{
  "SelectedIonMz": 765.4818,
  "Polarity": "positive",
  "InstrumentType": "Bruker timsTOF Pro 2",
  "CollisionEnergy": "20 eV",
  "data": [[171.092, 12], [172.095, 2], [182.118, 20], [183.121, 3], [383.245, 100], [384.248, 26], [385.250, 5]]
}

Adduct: [2M+H]+
Formula: C22H30N4O2
Groups: amide; benzene ring; pyrrolidine; pyrazole
Smiles: CN(Cc1cnn(Cc2ccccc2)c1)C(=O)C1CCCN1C(=O)C(C)(C)C
